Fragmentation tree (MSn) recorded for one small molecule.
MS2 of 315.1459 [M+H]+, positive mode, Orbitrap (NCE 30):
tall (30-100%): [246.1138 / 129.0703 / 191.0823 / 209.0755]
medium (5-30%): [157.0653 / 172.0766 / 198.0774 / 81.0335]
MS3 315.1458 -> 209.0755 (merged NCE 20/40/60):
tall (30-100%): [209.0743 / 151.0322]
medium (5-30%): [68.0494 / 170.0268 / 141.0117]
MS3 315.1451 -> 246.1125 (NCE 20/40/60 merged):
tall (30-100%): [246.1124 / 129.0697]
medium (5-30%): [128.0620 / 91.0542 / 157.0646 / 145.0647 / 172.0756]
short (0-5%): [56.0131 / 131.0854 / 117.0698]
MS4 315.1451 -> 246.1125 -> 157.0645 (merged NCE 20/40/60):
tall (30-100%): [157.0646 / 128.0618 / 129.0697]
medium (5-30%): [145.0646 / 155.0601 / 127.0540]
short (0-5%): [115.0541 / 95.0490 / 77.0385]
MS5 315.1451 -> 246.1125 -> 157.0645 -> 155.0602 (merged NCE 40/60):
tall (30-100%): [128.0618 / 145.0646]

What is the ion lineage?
C16H19N4O3+ -(C2H3N3)-> C14H16NO3+ -(C3H7NO2)-> C11H9O+
Molecular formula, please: C16H18N4O3
Give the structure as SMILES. O=C(O)C1CN(C(=O)CCn2ccnn2)CC1c1ccccc1
